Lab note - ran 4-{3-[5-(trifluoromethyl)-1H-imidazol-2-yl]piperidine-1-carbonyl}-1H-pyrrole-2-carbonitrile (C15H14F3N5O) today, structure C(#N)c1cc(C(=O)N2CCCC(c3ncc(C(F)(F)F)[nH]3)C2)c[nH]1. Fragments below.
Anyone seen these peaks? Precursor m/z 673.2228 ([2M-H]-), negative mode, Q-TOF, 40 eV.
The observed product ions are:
> [336.1079,999] (C15H13F3N5O-)
> [316.1019,385] (C15H12F2N5O-)
> [296.0955,231] (C15H11FN5O-)
> [218.0912,84] (C9H11F3N3-)
